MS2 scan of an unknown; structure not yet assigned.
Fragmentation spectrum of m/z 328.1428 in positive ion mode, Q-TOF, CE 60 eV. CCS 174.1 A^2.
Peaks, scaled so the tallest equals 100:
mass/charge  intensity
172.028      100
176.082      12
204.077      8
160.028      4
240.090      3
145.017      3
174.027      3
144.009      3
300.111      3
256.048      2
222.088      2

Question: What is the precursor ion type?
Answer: [M+H]+
Question: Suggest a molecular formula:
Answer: C15H22ClN3O3
Question: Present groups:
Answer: ester; aniline nitrogen; pyrrolidine; aryl chloride
Question: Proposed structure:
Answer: CCOC(=O)C1(C(C)C)CCN(c2cnn(C)c(=O)c2Cl)C1
Question: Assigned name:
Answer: ethyl 1-(5-chloro-1-methyl-6-oxo-1,6-dihydropyridazin-4-yl)-3-(propan-2-yl)pyrrolidine-3-carboxylate
